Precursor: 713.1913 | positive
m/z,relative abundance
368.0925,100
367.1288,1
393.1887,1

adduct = [2M+Na]+
formula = C18H16FNO5
instrument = Bruker timsTOF Pro 2
collision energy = 20 eV
ccs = 263.8
